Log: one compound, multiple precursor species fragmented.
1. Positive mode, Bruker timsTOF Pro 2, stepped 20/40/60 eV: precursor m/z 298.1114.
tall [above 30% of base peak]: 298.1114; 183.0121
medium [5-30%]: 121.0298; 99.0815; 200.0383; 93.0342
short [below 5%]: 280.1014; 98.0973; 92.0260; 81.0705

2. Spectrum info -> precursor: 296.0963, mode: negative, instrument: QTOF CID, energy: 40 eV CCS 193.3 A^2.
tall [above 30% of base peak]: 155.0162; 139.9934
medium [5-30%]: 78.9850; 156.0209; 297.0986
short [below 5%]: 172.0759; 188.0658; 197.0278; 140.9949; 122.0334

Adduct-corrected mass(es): 297.1041 from 298.1114 as [M+H]+, 297.1036 from 296.0963 as [M-H]-.
Formula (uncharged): C14H19NO4S. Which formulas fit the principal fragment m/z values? from the [M+H]+ precursor, 280.1014 C14H18NO3S+, 200.0383 C8H10NO3S+, 183.0121 C8H7O3S+, 99.0815 C6H11O+, 93.0342 C6H5O+. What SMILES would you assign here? c1(C(=O)NC2(C)CCOC2C)ccc(S(C)(=O)=O)cc1.
